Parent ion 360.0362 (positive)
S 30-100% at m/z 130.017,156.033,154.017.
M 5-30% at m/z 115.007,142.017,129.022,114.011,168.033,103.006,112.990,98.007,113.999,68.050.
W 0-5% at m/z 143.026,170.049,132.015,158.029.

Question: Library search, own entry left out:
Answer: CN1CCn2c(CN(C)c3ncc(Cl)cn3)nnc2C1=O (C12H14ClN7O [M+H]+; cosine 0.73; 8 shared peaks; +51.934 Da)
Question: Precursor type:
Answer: [M+H]+
Question: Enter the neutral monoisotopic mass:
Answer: 359.0277
Question: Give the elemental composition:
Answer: C12H14ClN5O2S2
Question: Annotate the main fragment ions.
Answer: 156.033 C6H7ClN3+, 130.017 C4H5ClN3+, 112.990 C4H2ClN2+
Question: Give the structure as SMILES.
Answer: Cc1nc(S(=O)(=O)N2CCN(c3ncc(Cl)cn3)CC2)cs1
Question: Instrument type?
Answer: Bruker timsTOF Pro 2
Question: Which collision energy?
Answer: 60 eV
Question: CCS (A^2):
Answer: 175.9
